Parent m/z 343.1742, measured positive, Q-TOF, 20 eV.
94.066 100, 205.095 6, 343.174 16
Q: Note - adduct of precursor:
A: [M+H]+
Q: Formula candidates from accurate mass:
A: C12H27ClN4O5 (-0.2 ppm), C16H21F3N4O (+0.5 ppm), C15H32Cl2N2S (+1.7 ppm); 50 CHNOPSFCl formulas within 10 ppm
Q: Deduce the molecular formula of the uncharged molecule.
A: C16H21F3N4O
Q: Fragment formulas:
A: 205.095 C9H12F3N2+
Q: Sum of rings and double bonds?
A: 7
Q: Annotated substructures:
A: amide; pyrazole; trifluoromethyl
Q: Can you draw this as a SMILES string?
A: Cc1nn(CC(F)(F)F)c(C)c1C(C)C(=O)NCc1ccn(C)c1
